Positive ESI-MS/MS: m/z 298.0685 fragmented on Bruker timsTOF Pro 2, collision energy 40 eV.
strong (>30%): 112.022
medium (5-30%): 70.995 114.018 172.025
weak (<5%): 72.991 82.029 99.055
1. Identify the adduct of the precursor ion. [M+H]+
2. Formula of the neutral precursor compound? C12H15N3O2S2
3. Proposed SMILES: Cc1cc(NC(=O)C(C)SCc2csc(C)n2)on1
